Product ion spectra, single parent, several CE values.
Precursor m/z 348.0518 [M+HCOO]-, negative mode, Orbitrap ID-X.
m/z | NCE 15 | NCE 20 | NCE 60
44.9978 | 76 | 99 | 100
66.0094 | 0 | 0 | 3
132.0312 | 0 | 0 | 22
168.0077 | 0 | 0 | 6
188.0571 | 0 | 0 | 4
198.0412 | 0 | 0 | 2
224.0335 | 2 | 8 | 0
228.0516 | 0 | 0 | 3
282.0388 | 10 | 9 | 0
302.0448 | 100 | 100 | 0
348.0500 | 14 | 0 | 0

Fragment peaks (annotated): 302.0448 C10H10ClFN5O3-, 132.0312 C5H2N5-. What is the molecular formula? C10H11ClFN5O3. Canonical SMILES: Nc1nc(Cl)nc2c1ncn2C1OC(CO)C(O)C1F. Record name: Clofarabine.
